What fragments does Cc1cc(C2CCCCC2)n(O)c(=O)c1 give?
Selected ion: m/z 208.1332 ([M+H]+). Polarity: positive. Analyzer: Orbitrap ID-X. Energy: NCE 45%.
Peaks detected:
S, 30-100%: 53.039, 55.054, 80.049, 81.070, 94.065, 136.076, 162.091, 208.133
